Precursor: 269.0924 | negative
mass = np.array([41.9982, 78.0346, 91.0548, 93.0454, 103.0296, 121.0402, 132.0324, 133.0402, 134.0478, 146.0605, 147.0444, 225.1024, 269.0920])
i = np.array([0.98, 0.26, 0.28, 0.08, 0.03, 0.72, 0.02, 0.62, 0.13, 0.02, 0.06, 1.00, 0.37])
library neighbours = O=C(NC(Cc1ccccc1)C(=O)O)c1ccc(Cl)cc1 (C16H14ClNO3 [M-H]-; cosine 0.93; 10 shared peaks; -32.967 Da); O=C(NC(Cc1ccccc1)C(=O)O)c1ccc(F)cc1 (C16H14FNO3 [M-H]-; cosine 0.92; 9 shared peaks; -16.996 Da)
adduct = [M-H]-
formula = C15H14N2O3
fragments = 225.1024 C14H13N2O-; 134.0478 C7H6N2O-; 133.0402 C7H5N2O-; 121.0402 C6H5N2O-; 93.0454 C5H5N2-; 91.0548 C7H7-; 78.0346 C5H4N-; 41.9982 CNO-
neutral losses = CO2 (carbon dioxide) to 225.1024
groups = carboxylic acid, amide, benzene ring, pyridine
smiles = O=C(NC(Cc1ccccc1)C(=O)O)c1cccnc1
instrument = Orbitrap ID-X, MSn scans merged into one pseudo-MS2
collision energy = NCE 20/30/40/60 merged
